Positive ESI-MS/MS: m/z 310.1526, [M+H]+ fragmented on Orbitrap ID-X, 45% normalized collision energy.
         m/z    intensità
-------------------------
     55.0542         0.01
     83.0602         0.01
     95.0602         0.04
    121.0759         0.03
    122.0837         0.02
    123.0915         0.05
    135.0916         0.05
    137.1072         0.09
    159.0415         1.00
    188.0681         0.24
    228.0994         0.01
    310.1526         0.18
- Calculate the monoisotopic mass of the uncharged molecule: 309.1453
- formula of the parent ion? C16H19F3N3+
- Main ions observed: 188.0681 C9H9F3N+, 159.0415 C8H6F3+, 137.1072 C8H13N2+, 135.0916 C8H11N2+, 123.0915 C7H11N2+
- What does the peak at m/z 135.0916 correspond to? C8H11N2+
- Neutral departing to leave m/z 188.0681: C7H10N2
- Empirical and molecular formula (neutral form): C16H18F3N3
- Rings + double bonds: 8
- Functional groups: tertiary amine, benzene ring, pyrazole, trifluoromethyl
- Structure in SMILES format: Cc1cnn(CC2CN(Cc3ccc(C(F)(F)F)cc3)C2)c1
